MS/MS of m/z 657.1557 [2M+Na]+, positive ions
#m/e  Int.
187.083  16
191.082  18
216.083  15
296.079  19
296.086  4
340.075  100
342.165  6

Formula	C15H15N3O3S
Rdbe	10
Instrument	Bruker timsTOF Pro 2
Collision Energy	20/40 eV combined
Ccs	256.2
